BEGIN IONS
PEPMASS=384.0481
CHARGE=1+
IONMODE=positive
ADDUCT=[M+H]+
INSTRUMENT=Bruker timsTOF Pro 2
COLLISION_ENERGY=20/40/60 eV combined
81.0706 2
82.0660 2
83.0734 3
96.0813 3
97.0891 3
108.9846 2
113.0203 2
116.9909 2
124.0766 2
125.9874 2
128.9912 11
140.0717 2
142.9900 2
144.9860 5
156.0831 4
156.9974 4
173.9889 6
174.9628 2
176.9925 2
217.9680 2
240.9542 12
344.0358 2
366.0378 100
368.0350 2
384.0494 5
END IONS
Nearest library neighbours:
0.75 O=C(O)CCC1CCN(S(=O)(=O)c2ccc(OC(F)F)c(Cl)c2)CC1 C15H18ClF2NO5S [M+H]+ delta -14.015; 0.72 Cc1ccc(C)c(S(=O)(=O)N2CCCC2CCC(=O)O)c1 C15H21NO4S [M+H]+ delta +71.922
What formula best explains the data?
C14H16ClF2NO5S
Annotate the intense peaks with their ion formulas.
366.0378 C14H15ClF2NO4S+, 240.9542 C7H4ClF2O3S+, 97.0891 C6H11N+, 96.0813 C6H10N+
Which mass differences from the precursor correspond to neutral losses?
H2O (water) to 366.0378
Total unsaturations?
6
Annotated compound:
2-{1-[5-chloro-2-(difluoromethoxy)benzenesulfonyl]piperidin-3-yl}acetic acid
Translate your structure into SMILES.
O=C(O)CC1CCCN(S(=O)(=O)c2cc(Cl)ccc2OC(F)F)C1
